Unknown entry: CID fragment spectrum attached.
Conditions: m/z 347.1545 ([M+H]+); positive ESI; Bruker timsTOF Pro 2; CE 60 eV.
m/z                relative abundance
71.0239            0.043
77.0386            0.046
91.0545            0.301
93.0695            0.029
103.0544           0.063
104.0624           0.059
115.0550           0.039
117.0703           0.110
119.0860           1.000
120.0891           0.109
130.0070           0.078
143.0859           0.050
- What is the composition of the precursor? C17H23N4O2S+
- Assign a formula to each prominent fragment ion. 119.0860 C9H11+; 117.0703 C9H9+; 91.0545 C7H7+
- Going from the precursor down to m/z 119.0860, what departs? C8H12N4O2S
- Give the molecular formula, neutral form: C17H22N4O2S
- How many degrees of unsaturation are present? 9
- Please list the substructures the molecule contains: amide, thioether, benzene ring
- What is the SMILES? c1(C2(CNC(=O)CSc3n[nH]c(=O)[nH]3)CCC2)ccc(C)c(C)c1
- Putative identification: N-{[1-(3,4-dimethylphenyl)cyclobutyl]methyl}-2-[(5-oxo-4,5-dihydro-1H-1,2,4-triazol-3-yl)sulfanyl]acetamide
